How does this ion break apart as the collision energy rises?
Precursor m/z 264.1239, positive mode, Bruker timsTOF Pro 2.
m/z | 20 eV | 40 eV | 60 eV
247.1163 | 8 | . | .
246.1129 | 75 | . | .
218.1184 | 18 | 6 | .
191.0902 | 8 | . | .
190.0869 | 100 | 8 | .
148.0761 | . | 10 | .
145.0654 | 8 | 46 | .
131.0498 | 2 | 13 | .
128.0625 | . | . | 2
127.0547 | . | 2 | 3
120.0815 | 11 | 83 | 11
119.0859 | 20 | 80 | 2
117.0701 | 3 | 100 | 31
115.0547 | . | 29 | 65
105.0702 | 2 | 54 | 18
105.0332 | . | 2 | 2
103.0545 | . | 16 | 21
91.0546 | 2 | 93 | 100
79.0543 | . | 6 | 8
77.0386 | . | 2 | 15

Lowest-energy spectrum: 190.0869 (C11H12NO2+) on top. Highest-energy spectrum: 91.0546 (C7H7+) on top.
1. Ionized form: [M+H]+
2. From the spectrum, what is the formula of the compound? C14H17NO4
3. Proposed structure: CC1(c2ccccc2)CC(=O)N(CC(O)CO)C1=O
